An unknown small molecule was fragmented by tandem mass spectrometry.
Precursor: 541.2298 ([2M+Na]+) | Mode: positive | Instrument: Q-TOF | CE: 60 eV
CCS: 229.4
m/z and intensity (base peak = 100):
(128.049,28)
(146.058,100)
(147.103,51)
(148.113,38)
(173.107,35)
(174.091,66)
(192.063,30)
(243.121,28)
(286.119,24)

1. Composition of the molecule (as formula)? C15H17NO3
2. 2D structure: C=C(C)CCOC(=O)C1CC(=O)Nc2ccccc21
